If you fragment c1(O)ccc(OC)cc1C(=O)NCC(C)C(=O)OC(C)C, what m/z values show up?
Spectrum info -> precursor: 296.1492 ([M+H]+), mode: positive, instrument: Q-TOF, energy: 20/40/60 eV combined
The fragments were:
86.061:0.03 (C4H8NO+) | 95.050:0.17 (C6H7O+)
104.071:0.05 (C4H10NO2+) | 108.021:0.06 (C6H4O2+)
123.045:0.13 (C7H7O2+) | 146.118:0.08 (C7H16NO2+)
151.040:1.00 (C8H7O3+) | 180.067:0.05 (C9H10NO3+)
236.092:0.36 (C12H14NO4+) | 254.103:0.06 (C12H16NO5+)
CCS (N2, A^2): 171.4
